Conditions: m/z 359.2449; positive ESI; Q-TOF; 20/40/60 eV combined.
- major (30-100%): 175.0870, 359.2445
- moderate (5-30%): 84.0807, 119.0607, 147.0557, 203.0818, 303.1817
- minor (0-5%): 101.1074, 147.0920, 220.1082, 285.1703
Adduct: [M+H]+
Precursor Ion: C20H31N4O2+
Diagnostic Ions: 84.0807 = tetrahydropyridinium (piperidine type)
Formula: C20H30N4O2
Groups: amide, tertiary amine, benzene ring, piperidine, imidazole
Smiles: CCn1c(=O)n(CC(=O)NC2CCN(C(C)(C)C)CC2)c2ccccc21
Name: N-(1-tert-butylpiperidin-4-yl)-2-(3-ethyl-2-oxo-2,3-dihydro-1H-1,3-benzodiazol-1-yl)acetamide
